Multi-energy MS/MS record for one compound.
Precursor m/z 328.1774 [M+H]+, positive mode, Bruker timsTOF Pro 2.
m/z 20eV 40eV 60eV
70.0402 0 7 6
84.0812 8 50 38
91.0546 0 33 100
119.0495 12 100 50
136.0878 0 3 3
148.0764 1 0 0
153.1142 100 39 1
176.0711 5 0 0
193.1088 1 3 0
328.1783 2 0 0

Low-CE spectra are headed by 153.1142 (C7H13N4+); high-CE spectra are headed by 91.0546 (C7H7+).
fragments	153.1142 C7H13N4+; 119.0495 C8H7O+; 91.0546 C7H7+; 84.0812 C5H10N+
formula	C17H21N5O2
smiles	c1ccc(C(=O)NCC(=O)N2CCCCC2c2nc[nH]n2)c(C)c1
